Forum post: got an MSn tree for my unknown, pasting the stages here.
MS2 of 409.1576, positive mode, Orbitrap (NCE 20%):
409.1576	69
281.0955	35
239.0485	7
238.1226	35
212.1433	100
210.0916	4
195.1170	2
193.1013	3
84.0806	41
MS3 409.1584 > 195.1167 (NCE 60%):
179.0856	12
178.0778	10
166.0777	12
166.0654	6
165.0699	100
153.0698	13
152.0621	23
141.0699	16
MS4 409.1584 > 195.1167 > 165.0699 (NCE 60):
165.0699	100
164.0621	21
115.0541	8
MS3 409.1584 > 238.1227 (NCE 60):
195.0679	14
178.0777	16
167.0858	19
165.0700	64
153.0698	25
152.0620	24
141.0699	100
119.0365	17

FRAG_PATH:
C23H25N2O3S+ -(C8H10N2O3S)-> C15H15+ -(C2H6)-> C13H9+
C23H25N2O3S+ -(C7H9NO2S)-> C16H16NO+
adduct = [M+H]+
formula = C23H24N2O3S
smiles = CS(=O)(=O)c1cccc(NC(=O)N2CCC(c3cccc4ccccc34)CC2)c1
